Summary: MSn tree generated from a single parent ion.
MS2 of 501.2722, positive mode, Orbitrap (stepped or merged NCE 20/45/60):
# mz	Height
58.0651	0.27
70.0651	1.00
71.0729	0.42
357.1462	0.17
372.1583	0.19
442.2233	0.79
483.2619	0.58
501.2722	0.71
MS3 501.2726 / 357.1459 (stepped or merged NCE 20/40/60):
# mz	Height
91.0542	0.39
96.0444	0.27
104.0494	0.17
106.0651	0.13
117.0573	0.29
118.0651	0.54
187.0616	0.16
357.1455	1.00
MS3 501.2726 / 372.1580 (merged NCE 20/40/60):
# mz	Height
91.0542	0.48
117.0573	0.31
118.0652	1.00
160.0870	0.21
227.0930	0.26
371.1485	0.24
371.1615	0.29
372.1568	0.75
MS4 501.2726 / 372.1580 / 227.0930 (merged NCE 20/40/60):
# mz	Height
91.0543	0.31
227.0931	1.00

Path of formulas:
C27H33N8O2+, minus C7H16N2O gives C20H17N6O+
C27H33N8O2+, minus C7H15NO gives C20H18N7O+
Ion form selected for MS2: [M+H]+. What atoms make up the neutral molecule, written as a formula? C27H32N8O2. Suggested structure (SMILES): C=CCn1c(=O)c2cnc(Nc3ccc(N4CCN(C)CC4)cc3)nc2n1-c1cccc(C(C)(C)O)n1.
